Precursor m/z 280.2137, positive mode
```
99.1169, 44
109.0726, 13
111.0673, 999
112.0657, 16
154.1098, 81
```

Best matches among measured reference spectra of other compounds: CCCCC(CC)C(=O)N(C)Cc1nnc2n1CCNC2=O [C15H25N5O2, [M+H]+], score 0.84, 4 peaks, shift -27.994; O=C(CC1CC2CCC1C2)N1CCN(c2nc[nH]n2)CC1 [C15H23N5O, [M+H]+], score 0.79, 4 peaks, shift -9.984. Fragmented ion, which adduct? [M+H]+. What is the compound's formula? C14H25N5O. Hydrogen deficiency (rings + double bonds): 5. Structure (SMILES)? CC(NC(=O)C(CCC)CCC)c1nnnn1C1CC1. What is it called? N-[1-(1-cyclopropyl-1H-1,2,3,4-tetrazol-5-yl)ethyl]-2-propylpentanamide. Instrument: Bruker timsTOF Pro 2. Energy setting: 40 eV. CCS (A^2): 169.6.
